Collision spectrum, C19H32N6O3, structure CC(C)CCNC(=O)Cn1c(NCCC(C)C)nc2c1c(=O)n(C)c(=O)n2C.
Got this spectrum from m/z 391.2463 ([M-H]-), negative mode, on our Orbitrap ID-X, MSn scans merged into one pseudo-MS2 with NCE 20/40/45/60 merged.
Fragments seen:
206.067   100 <C8H8N5O2->, 191.044   35 <C7H5N5O2->, 149.046   25 <C6H5N4O->, 278.161   25 <C13H20N5O2->, 190.036   21 <C7H4N5O2->, 264.145   19 <C12H18N5O2->, 193.060   16 <C7H7N5O2->, 391.244   16 <C19H31N6O3->
133.015   11, 121.051   8, 66.009   7, 164.033   6
